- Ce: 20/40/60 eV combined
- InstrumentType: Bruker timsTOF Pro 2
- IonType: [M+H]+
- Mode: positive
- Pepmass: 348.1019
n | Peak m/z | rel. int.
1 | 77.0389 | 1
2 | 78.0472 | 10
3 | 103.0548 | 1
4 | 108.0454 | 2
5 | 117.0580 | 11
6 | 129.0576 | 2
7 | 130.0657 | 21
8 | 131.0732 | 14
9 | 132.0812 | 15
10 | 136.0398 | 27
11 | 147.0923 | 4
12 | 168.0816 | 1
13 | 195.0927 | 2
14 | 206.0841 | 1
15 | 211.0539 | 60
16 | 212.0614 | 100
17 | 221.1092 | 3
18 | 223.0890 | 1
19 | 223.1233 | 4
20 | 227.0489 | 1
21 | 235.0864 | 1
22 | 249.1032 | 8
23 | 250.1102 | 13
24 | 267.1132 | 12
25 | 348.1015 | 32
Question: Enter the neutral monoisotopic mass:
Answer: 347.0940
Question: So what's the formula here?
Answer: C16H17N3O4S
Question: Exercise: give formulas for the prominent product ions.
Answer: 212.0614 C9H12N2O2S+, 211.0539 C9H11N2O2S+, 136.0398 C7H6NO2+
Question: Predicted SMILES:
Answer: c1cccc(CN2CCCc3ccc(S(N)(=O)=O)cc32)c1[N+](=O)[O-]
